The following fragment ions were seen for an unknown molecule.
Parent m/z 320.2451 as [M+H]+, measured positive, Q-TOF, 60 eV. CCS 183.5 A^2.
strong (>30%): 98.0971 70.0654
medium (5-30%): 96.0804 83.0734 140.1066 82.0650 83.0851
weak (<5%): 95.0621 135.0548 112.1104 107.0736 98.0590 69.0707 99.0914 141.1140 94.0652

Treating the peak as [M+H]+ leaves a neutral of 320.2451 - 1.0073 = 319.2378 Da.
The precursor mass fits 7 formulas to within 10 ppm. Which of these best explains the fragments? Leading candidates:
C14H30FN5O2 -1.7 ppm, 98%
C17H29N5O +1.9 ppm, 100%
C15H34N3O2P -3.3 ppm, 98%
C14H33N5OS -8.6 ppm, 97%
C17H29N5O accounts for the largest share of fragment intensity and is selected (+1.9 ppm, RDBE 6).
Observed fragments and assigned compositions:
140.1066 C8H14NO+, loss of C9H16N4
98.0971 C6H12N+, loss of C11H18N4O
96.0804 C6H10N+, loss of C11H20N4O
83.0734 C5H9N+, loss of C12H21N4O
70.0654 C4H8N+, loss of C13H22N4O
Bond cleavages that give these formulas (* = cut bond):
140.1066 *C(=O)C1CCN(C)C(C)C1
98.0971 *C1CCN(C)CC1
96.0804 *C1CCN(C)CC1
83.0734 *C1CCN(*)CC1
Formula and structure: C17H29N5O; CC1CC(C(=O)Nc2ccn(C3CCN(C)CC3)n2)CCN1C
